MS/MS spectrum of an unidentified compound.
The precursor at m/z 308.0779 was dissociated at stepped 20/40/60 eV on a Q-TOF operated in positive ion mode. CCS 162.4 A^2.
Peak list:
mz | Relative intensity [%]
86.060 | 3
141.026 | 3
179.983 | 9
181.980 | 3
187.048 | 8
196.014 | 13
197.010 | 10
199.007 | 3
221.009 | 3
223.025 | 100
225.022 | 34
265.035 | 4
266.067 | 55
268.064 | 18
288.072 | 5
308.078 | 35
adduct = [M+H]+
neutral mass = 307.0699
fragments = 288.072 C12H13ClF2N3O+, 266.067 C10H12ClF3N3+, 265.035 C10H9ClF3N2O+, 223.025 C8H7ClF3N2+, 197.010 C6H5ClF3N2+, 187.048 C8H6F3N2+, 179.983 C6H2ClF3N+, 86.060 C4H8NO+
neutral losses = FH (hydrogen fluoride) to 288.072, C2H2O (ketene) to 266.067
formula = C12H13ClF3N3O
smiles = N1(C(C)=O)CCN(c2ncc(C(F)(F)F)cc2Cl)CC1
